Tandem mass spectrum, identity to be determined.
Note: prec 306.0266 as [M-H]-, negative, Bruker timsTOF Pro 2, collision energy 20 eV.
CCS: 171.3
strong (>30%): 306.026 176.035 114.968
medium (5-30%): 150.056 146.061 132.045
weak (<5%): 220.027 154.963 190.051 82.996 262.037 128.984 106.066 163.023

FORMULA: C14H13NO3S2
SMILES: Cc1cc(C(=O)O)ccc1NC(=O)CSc1cccs1
